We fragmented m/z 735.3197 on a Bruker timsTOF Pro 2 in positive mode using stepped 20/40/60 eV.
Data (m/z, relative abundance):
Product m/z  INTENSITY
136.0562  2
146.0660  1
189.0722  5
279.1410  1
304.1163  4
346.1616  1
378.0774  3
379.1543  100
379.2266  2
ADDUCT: [2M+Na]+
FORMULA: C19H21FN4O2
FRAGMENTS: 379.1543 C19H21FN4NaO2+
RDBE: 11
NAME: 3-cyano-N-{[(2R,3S)-2-(1-ethyl-1H-pyrazol-4-yl)oxan-3-yl]methyl}-4-fluorobenzamide
SMILES: CCn1cc(C2OCCCC2CNC(=O)c2ccc(F)c(C#N)c2)cn1
